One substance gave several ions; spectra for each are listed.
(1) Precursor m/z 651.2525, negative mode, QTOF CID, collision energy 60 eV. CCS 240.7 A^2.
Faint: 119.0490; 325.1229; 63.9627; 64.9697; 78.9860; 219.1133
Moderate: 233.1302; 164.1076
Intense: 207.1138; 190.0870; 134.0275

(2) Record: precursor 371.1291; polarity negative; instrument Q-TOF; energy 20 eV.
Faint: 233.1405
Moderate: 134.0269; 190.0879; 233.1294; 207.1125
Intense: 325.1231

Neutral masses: 326.1299 from 651.2525 as [2M-H]-, 326.1309 from 371.1291 as [M+HCOO]-.
Which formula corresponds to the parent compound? C15H22N2O4S. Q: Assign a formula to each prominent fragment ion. from the [M+HCOO]- precursor, 325.1231 C15H21N2O4S-, 233.1294 C13H17N2O2-, 207.1125 C11H15N2O2-, 190.0879 C11H12NO2-, 134.0269 C4H8NO2S-. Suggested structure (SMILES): CC(CCc1ccc(O)cc1)NC(=O)N1CCS(=O)(=O)CC1. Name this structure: N-[4-(4-hydroxyphenyl)butan-2-yl]-1,1-dioxo-1lambda6-thiomorpholine-4-carboxamide.
